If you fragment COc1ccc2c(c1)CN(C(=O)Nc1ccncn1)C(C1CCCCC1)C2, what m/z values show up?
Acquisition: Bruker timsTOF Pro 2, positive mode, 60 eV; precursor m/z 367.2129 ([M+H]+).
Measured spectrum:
over 30%: 176.071 [C10H10NO2+] / 133.053 [C6H5N4+] / 121.065 [C8H9O+] / 147.079 / 149.060 / 148.077 [C9H10NO+] / 91.055 [C7H7+] / 117.060 [C8H7N+]. 5 to 30%: 132.057 / 105.058 [C7H7N+] / 122.035 [C5H4N3O+] / 135.081 [C9H11O+].
Collision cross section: 200.3
